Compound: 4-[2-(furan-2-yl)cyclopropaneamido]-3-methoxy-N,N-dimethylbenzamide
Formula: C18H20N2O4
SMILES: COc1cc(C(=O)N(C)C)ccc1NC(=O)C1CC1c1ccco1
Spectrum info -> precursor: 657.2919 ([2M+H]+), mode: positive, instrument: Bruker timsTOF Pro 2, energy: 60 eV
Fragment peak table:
Peak: 72.044 / 0.693;
Peak: 77.038 / 0.103;
Peak: 79.054 / 0.193;
Peak: 84.081 / 0.115;
Peak: 107.050 / 0.506;
Peak: 129.070 / 0.067;
Peak: 135.044 / 0.775;
Peak: 150.055 / 0.855;
Peak: 165.047 / 0.309;
Peak: 195.112 / 1.000;
Peak: 284.092 / 0.535;
Peak: 329.150 / 0.400
